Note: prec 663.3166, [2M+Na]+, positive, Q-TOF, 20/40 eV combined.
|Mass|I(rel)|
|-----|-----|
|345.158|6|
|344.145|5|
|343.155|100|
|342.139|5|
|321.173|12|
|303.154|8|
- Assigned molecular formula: C16H21FN4O2
